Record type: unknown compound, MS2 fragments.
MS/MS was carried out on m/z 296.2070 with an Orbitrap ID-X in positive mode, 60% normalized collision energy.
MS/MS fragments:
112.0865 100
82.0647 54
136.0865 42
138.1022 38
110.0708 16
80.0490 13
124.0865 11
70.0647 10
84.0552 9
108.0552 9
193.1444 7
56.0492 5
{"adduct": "[M+H]+", "formula": "C14H25N5O2", "groups": "amide, methoxy, tertiary amine, piperazine, imidazole", "smiles": "CCn1ccnc1N1CCN(CC(=O)NCCOC)CC1"}
